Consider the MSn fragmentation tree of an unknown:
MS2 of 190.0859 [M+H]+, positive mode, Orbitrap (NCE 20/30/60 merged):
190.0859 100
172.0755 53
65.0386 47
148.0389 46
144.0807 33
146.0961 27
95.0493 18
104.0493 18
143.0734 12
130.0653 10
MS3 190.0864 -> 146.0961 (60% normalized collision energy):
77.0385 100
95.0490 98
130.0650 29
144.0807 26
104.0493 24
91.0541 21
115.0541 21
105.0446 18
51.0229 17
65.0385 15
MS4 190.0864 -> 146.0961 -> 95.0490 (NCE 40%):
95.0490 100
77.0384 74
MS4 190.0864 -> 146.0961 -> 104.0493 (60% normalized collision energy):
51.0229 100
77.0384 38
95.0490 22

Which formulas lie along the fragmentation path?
C11H12NO2+ -(CO2)-> C10H12N+ -(C3H6)-> C7H6N+
Q: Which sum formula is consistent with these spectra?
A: C11H11NO2
Q: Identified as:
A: 4-(2,5-dihydro-1H-pyrrol-1-yl)benzoic acid
Q: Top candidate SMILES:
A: C1C=CCN1c1ccc(C(=O)O)cc1
